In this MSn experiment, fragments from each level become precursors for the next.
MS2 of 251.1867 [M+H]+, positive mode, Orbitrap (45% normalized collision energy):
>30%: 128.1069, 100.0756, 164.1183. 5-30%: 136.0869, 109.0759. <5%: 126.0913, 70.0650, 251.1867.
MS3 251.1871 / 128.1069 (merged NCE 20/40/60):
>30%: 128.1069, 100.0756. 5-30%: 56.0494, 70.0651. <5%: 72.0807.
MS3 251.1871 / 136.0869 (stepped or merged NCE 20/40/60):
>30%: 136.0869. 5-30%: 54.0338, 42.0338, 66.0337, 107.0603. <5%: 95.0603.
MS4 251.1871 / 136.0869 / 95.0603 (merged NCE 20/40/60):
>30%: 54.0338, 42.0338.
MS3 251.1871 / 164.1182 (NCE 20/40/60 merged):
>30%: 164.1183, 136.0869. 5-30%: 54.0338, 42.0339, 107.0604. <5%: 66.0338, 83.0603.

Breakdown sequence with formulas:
C13H23N4O+, minus C6H9N3 gives C7H14NO+
C13H23N4O+, minus C6H13NO gives C7H10N3+, minus C2H3N gives C5H7N2+
C13H23N4O+, minus C4H9NO gives C9H14N3+
{"formula": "C13H22N4O", "smiles": "Cc1cc(NCCCN2CCOCC2)nc(C)n1"}
